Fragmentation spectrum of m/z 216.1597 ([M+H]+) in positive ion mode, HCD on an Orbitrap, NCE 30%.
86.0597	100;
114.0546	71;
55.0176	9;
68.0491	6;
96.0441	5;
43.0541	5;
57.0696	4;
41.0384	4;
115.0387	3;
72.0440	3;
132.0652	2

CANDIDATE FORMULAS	C11H21NO3 (+1.3 ppm)
FORMULA	C11H21NO3
DIAGNOSTIC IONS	57.0696 = butyl cation
NAME	Hexaminolevulinate
SMILES	CCCCCCOC(=O)CCC(=O)CN
